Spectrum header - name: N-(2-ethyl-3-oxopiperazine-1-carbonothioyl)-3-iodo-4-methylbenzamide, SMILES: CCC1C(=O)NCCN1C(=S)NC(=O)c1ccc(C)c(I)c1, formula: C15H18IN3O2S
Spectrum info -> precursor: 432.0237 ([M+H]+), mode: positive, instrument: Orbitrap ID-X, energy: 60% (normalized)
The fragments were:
ProductMz I(rel)
44.0491   7
69.0328   32
84.0799   10
86.0050   26
90.0456   43
101.1064  7
103.0315  57
129.0105  8
143.0626  61
216.9495  10
234.9597  10
244.9450  100
